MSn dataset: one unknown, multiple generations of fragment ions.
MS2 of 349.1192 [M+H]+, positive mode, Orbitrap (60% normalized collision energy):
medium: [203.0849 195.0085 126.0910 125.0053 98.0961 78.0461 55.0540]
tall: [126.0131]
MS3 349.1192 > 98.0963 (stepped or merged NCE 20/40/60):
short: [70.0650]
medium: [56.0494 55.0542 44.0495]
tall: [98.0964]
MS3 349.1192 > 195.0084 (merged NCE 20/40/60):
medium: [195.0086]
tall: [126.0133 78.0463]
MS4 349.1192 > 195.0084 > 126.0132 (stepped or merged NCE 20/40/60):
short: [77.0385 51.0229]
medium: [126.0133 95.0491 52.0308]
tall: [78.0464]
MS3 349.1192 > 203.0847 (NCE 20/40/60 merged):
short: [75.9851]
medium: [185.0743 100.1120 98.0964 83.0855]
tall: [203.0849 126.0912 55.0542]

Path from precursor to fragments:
C15H20F3N2O2S+ -(C9H8F3NO2S)-> C6H12N+
C15H20F3N2O2S+ -(C7H5F3)-> C8H15N2O2S+
Top-ranked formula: C15H19F3N2O2S
Give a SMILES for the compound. O=C(CN=S(=O)(c1ccccc1)C(F)(F)F)N1CCCCCC1
